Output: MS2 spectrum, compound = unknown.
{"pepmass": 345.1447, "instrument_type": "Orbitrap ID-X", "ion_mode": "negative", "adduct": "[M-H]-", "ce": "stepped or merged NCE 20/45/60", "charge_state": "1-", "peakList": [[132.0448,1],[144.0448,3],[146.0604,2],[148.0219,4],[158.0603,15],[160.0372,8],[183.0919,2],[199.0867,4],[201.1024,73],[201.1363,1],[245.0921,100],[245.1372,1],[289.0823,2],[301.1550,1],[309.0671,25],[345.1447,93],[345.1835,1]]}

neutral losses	C5H8O2 (C5H8O2 (Boc group as isobutene + CO2)) to 245.0921
formula	C18H22N2O5
rdbe	9
groups	carboxylic acid, lactam, carbamate, benzene ring, piperidine
smiles	CC(C)(C)OC(=O)N1CCC2(CC1)C(=O)Nc1ccc(C(=O)O)cc12
